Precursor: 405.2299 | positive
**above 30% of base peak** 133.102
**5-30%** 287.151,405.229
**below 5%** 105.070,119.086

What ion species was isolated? [M+H]+
Monoisotopic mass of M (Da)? 404.2212
Suggest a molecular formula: C24H28N4O2
Anyone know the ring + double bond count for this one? 13
What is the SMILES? CC(C)c1ccc(Cn2nccc2NC(=O)C(=O)NC(C)(C)c2ccccc2)cc1
Instrument: Bruker timsTOF Pro 2
Energy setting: 20 eV
CCS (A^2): 214.3
